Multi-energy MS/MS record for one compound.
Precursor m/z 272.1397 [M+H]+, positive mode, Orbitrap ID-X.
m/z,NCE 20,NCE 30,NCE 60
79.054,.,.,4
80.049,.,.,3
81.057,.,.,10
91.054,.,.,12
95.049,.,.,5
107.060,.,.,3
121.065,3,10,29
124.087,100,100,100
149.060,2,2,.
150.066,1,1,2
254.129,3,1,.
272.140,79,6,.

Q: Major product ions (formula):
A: 124.087 C6H10N3+; 121.065 C8H9O+; 91.054 C7H7+
Q: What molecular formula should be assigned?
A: C15H17N3O2
Q: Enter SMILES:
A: COc1cccc(CC(=O)Nc2cc(C)c(C)nn2)c1
